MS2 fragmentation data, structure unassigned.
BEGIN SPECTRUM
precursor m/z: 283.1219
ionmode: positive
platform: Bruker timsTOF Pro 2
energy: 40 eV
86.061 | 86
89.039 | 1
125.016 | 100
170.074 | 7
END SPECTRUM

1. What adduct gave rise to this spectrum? [M+H]+
2. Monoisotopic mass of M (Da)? 282.1135
3. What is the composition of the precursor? C14H20ClN2O2+
4. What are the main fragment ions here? 170.074 C9H13ClN+; 125.016 C7H6Cl+; 86.061 C4H8NO+
5. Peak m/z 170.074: C9H13ClN+
6. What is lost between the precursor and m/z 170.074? C5H7NO2
7. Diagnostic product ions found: 125.016 = chlorobenzyl
8. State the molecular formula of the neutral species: C14H19ClN2O2
9. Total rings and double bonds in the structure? 6
10. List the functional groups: amide; secondary amine; benzene ring; morpholine; aryl chloride
11. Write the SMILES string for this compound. CCN(Cc1ccccc1Cl)C(=O)C1COCCN1
